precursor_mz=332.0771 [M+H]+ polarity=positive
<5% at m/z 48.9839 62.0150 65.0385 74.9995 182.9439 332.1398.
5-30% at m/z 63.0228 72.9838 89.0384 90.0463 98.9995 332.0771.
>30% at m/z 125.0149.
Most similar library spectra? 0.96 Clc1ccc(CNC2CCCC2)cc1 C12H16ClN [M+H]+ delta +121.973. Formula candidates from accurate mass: C14H13ClF3N3O (-0.3 ppm), C17H17NO2S2 (-0.7 ppm), C9H11ClFN9O2 (-3.0 ppm), C10H14FN7OS2 (+3.9 ppm), C7H10ClF4N9 (+4.4 ppm); 36 CHNOPSFCl formulas within 5 ppm. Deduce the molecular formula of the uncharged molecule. C14H13ClF3N3O. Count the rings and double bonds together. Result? 8. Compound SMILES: Cc1nn(Cc2ccccc2Cl)c(C)c1NC(=O)C(F)(F)F. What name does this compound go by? N-[1-(2-chlorobenzyl)-3,5-dimethyl-1H-pyrazol-4-yl]-2,2,2-trifluoroacetamide. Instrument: Orbitrap ID-X, MSn scans merged into one pseudo-MS2. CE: stepped or merged NCE 20/30/40/60.
